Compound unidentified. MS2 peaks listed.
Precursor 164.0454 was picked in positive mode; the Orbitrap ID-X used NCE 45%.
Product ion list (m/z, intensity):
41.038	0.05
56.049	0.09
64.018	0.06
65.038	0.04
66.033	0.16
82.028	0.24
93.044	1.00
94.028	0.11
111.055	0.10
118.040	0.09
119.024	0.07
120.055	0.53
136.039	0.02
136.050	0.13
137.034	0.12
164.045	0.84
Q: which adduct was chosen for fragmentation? [M+H]+
Q: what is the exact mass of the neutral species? 163.0382
Fragment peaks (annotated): 136.050 C6H6N3O+; 120.055 C6H6N3+; 118.040 C6H4N3+
How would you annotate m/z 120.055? C6H6N3+
Which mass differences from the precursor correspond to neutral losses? CO (carbon monoxide) to 136.050, CO2 (carbon dioxide) to 120.055, CH2O2 (formic acid (or H2O + CO)) to 118.040
So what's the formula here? C7H5N3O2
What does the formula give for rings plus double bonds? 7
Detected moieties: carboxylic acid; pyridine
Predicted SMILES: O=C(O)c1cccc2nncn12
Which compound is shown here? [1,2,4]TRIAZOLO[4,3-A]PYRIDINE-5-CARBOXYLIC ACID
